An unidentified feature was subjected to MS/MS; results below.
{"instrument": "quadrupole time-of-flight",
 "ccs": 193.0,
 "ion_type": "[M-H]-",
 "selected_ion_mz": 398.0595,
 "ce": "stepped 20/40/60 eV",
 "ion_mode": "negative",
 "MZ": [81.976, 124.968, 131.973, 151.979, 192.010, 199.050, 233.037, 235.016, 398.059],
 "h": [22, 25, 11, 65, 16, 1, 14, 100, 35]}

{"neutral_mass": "399.0665", "precursor_ion": "C17H12F4N3O2S-", "formula": "C17H13F4N3O2S", "smiles": "CCC(NC(=O)c1cc(-c2cccc(F)c2)no1)c1nc(C(F)(F)F)cs1"}
